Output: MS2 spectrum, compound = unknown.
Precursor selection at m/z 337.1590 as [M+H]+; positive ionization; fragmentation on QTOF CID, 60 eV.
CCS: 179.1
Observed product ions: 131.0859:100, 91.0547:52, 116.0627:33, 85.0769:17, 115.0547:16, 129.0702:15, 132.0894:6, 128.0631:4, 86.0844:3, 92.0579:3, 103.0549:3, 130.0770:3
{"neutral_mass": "336.1508", "fragments": "131.0859 C10H11+; 116.0627 C9H8+; 91.0547 C7H7+", "formula": "C17H24N2O3S", "rdbe": "7", "groups": "amide, sulfonamide, benzene ring, piperazine", "smiles": "CCS(=O)(=O)N1CCN(C(=O)Cc2ccc3c(c2)CCC3)CC1"}
